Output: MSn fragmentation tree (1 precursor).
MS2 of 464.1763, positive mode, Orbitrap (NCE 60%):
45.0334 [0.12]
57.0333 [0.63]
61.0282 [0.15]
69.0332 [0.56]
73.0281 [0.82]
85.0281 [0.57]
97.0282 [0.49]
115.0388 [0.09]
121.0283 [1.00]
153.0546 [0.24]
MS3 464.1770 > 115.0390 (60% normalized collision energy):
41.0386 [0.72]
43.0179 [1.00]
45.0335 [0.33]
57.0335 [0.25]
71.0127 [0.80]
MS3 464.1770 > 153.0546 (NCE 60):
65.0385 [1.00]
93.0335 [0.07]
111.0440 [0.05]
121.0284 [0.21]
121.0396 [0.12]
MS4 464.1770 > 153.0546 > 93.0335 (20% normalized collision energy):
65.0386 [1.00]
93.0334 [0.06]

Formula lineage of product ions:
C19H30NO12+ -(C14H23NO9)-> C5H7O3+
C19H30NO12+ -(C11H21NO9)-> C8H9O3+ -(C2H4O2)-> C6H5O+
Question: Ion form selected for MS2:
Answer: [M+NH4]+
Question: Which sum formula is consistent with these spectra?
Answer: C19H26O12
Question: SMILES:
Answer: c1cccc(C(=O)OC)c1OC1OC(COC2OCC(O)C(O)C2O)C(O)C(O)C1O
Question: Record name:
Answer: Gaultherin
